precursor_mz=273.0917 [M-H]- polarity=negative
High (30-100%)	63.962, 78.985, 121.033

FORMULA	C11H18N2O4S
FRAGMENTS	121.033 C4H9O2S-; 78.985 CH3O2S-; 63.962 O2S-
SMILES	c1(C)cc(C(=O)NCCS(=O)(=O)C(C)(C)C)on1
INSTRUMENT	Bruker timsTOF Pro 2
COLLISION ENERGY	40 eV
CCS	163.5
